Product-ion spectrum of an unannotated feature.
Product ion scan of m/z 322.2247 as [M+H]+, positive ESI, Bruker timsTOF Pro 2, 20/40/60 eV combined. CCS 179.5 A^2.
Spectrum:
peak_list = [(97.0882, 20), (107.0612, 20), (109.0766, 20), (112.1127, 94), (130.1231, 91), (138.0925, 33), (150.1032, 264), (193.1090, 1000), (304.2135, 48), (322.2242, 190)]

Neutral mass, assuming [M+H]+: 322.2247 - 1.0073 = 321.2174 Da.
Entry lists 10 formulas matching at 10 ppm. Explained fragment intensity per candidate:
C16H27N5O2 +3.0 ppm, 100%
C16H35NOS2 +4.4 ppm, 79%
C15H31NO6 +7.1 ppm, 79%
Only C16H27N5O2 explains m/z 107.0612, assigning it to C6H7N2+; C15H31NO6 does not.
Record: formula C16H27N5O2; mass accuracy +3.0 ppm; RDBE 6; chosen by fragment support.
Working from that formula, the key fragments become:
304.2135 C16H26N5O+, loss of water (H2O)
193.1090 C9H13N4O+, loss of C7H15NO
150.1032 C8H12N3+, loss of C8H16N2O2
138.0925 C8H12NO+, loss of C8H16N4O
130.1231 C7H16NO+, loss of C9H12N4O
112.1127 C7H14N+, loss of C9H14N4O2
Here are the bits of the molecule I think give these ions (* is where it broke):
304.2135 *C(C)(C)C1CCCN1C(=O)NCc1cc(C)nc(N(C)C)n1
193.1090 *C(=O)NCc1cc(C)nc(N(C)C)n1
150.1032 *Cc1cc(C)nc(N(C)C)n1
138.0925 *C(=O)N1CCCC1C(*)(C)C
Candidate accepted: n1c(C)cc(CNC(=O)N2CCCC2C(C)(C)O)nc1N(C)C, C16H27N5O2.
A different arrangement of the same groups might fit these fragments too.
